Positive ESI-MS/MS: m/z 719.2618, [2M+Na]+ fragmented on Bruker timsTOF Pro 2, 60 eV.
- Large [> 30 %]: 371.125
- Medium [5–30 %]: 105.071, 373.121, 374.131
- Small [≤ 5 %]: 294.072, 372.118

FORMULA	C17H21ClN4O2
GROUPS	amide; methoxy; aniline nitrogen; benzene ring; pyrrolidine; pyrazole; aryl chloride
SMILES	COCCn1ccc(C(=O)NC2CCN(c3ccc(Cl)cc3)C2)n1
